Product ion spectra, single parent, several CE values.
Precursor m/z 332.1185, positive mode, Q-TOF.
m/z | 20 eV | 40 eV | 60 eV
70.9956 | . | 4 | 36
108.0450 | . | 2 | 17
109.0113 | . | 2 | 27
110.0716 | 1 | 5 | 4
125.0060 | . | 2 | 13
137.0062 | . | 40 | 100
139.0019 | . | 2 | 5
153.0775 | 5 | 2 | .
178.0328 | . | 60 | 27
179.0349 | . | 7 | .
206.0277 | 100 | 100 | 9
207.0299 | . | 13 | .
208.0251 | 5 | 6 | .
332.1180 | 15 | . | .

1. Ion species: [M+H]+
2. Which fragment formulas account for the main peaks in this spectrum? 206.0277 C10H8NO2S+, 178.0328 C9H8NOS+
3. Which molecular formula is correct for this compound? C15H17N5O2S
4. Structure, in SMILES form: n1cn(CC)c(CNC(=O)c2sc(-c3ccc(C)o3)nc2C)n1
